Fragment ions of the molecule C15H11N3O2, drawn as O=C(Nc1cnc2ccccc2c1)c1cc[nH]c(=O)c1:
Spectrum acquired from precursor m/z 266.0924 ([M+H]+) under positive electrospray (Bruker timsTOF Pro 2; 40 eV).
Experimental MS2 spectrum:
-----
171.056 | 1.00
117.058 | 0.59
144.069 | 0.42
146.061 | 0.35
266.093 | 0.27
145.076 | 0.24
122.024 | 0.16
94.029 | 0.16
128.050 | 0.11
155.061 | 0.08
95.037 | 0.07
78.035 | 0.06
-----
